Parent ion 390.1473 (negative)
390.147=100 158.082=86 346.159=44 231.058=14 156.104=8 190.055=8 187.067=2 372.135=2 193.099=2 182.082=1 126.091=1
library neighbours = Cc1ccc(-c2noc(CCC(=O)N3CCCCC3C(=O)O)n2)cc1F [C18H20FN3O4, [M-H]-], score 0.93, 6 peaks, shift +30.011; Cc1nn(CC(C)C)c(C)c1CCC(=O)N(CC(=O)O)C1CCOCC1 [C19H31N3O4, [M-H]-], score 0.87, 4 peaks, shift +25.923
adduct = [M-H]-
candidate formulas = C19H22FN3O5 (+0.6 ppm), C14H31ClNO7P (+4.9 ppm), C14H28F2NO7P (-6.6 ppm); 113 CHNOPSFCl formulas within 10 ppm
formula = C19H22FN3O5
fragments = 346.159 C18H21FN3O3-, 231.058 C12H8FN2O2-, 190.055 C10H7FN2O-, 158.082 C7H12NO3-, 156.104 C8H14NO2-
groups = carboxylic acid; amide; benzene ring; aryl fluoride
smiles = Cc1ccc(-c2noc(CCC(=O)N(CC(=O)O)C3CCOCC3)n2)cc1F
instrument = Bruker timsTOF Pro 2
collision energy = 20 eV
ccs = 205.3
